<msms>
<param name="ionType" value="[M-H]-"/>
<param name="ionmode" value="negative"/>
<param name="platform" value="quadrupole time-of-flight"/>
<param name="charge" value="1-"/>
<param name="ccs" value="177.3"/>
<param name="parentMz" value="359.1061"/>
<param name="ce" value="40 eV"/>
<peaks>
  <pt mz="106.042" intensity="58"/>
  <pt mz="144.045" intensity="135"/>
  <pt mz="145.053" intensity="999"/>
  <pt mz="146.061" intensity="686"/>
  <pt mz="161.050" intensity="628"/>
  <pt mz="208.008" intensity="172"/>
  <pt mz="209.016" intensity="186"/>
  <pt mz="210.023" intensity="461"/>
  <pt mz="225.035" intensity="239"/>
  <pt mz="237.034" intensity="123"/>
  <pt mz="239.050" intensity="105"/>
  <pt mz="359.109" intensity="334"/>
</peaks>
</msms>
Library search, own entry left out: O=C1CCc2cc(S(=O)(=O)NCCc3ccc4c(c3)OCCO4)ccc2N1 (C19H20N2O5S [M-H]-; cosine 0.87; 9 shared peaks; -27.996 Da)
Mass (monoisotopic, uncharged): 360.1144
Which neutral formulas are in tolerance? C18H20N2O4S (-2.8 ppm), C15H22Cl2N4O2 (+3.9 ppm), C9H25N6O3PS2 (-9.3 ppm), C10H25ClN6O2S2 (-9.8 ppm); 109 CHNOPSFCl formulas within 10 ppm
Give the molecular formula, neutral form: C18H20N2O4S
Can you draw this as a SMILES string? COc1ccc(CCNS(=O)(=O)c2ccc3c(c2)CCC(=O)N3)cc1
